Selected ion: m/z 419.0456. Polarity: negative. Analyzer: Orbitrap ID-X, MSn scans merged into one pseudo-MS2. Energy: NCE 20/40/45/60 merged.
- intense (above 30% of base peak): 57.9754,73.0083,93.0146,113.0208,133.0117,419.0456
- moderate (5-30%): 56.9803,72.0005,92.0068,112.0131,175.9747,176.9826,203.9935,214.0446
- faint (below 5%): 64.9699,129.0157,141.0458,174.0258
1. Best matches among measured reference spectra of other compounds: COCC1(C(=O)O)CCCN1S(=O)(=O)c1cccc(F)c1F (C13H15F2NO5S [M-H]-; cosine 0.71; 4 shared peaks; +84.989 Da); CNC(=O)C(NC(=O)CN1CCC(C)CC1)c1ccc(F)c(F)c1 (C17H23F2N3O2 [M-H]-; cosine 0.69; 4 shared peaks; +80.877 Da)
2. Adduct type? [M-H]-
3. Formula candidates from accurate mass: C18H14F2N4O2S2 (+0.6 ppm), C13H12N10O3S2 (-1.5 ppm), C22H22Cl2S2 (-2.7 ppm); 153 CHNOPSFCl formulas within 5 ppm
4. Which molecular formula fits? C18H14F2N4O2S2
5. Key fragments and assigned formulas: 113.0208 C6H3F2-; 93.0146 C6H2F-; 73.0083 C6H-
6. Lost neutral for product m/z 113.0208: C12H10N4O2S2
7. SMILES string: Cc1nn2c(CNS(=O)(=O)c3cc(F)cc(F)c3)c(-c3ccccc3)nc2s1
8. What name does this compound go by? 3,5-DIFLUORO-N-({2-METHYL-6-PHENYLIMIDAZO[2,1-B][1,3,4]THIADIAZOL-5-YL}METHYL)BENZENE-1-SULFONAMIDE
